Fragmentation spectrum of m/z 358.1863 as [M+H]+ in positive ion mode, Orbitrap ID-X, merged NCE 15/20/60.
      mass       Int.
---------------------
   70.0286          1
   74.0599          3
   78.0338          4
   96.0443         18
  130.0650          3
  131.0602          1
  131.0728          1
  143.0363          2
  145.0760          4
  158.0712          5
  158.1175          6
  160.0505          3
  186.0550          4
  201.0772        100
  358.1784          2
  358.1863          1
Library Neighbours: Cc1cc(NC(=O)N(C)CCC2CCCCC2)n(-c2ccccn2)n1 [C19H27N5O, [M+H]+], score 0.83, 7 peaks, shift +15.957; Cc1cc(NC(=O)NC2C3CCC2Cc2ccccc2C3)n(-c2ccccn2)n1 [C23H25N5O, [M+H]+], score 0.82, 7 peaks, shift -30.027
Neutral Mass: 357.1801
Candidate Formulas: C13H23F4N5O2 (+0.7 ppm), C11H28FN7OS2 (+2.6 ppm), C18H23N5O3 (-3.0 ppm), C18H28FNO3S (+4.6 ppm); 22 CHNOPSFCl formulas within 5 ppm
Formula: C18H23N5O3
Rdbe: 10
Smiles: Cc1cc(NC(=O)N2CCOC3(CCCOC3)C2)n(-c2ccccn2)n1
